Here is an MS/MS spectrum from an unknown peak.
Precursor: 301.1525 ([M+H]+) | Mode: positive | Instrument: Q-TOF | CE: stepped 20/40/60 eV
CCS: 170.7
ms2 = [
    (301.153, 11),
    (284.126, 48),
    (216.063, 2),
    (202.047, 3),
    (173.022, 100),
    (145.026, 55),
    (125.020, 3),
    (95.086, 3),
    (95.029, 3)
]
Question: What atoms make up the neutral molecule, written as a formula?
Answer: C15H19F3N2O
Question: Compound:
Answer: 1-{1-[3-(difluoromethyl)-4-fluorobenzoyl]piperidin-4-yl}ethan-1-amine
Question: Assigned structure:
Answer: CC(N)C1CCN(C(=O)c2ccc(F)c(C(F)F)c2)CC1
